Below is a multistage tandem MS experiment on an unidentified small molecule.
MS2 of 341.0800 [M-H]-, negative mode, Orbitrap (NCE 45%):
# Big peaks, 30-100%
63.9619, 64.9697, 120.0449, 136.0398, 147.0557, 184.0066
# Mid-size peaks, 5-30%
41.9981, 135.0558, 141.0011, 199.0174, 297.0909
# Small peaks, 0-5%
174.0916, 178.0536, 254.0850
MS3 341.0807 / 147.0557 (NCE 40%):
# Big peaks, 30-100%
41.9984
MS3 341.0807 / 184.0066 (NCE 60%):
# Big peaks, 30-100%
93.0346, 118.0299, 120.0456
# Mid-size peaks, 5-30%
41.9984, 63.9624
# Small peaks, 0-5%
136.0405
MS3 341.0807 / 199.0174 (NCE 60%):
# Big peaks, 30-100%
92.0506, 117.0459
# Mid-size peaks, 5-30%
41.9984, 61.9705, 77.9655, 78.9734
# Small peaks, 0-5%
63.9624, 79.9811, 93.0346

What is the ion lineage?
C14H17N2O6S-, minus C7H11NO3 gives C7H6NO3S-
C14H17N2O6S-, minus C7H10O3 gives C7H7N2O3S-
FORMULA	C14H18N2O6S
SMILES	COC1(C(=O)O)CCN(S(=O)(=O)c2ccc(C(N)=O)cc2)CC1
